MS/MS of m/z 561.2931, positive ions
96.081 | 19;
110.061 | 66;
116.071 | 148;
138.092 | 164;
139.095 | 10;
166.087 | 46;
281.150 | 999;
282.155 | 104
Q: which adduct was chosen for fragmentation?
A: [2M+H]+
Q: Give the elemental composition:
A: C14H20N2O4
Q: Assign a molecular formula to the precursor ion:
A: C28H41N4O8+
Q: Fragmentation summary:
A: 281.150 C14H21N2O4+, 166.087 C9H12NO2+, 138.092 C8H12NO+, 116.071 C5H10NO2+, 110.061 C6H8NO+
Q: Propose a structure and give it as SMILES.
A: Cc1noc(C)c1CC(C)C(=O)N(CC(=O)O)C1CC1
Q: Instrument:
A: Bruker timsTOF Pro 2
Q: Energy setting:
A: 20/40/60 eV combined
Q: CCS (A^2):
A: 220.4
